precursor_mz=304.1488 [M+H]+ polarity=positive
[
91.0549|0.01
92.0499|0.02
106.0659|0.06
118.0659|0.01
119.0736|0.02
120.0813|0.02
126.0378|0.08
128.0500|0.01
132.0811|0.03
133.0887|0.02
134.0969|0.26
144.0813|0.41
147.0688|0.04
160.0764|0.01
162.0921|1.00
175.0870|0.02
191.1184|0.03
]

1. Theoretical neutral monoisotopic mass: 303.1405
2. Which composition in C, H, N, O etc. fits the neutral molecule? C16H21N3OS
3. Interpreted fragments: 162.0921 C10H12NO+, 147.0688 C9H9NO+, 144.0813 C10H10N+, 134.0969 C9H12N+, 126.0378 C6H8NS+
4. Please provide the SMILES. c1(C)cnc(CCNC(=O)c2ccc(C)nc2C(C)C)s1
5. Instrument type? Bruker timsTOF Pro 2
6. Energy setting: 40 eV
7. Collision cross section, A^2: 178.1
